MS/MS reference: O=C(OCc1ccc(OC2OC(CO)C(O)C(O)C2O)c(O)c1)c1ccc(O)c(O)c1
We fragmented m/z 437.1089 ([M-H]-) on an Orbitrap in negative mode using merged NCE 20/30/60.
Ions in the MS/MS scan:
109.0294=0.56 C6H5O2-
153.0193=1.00 C7H5O4-
437.1069=0.04 C20H21O11-
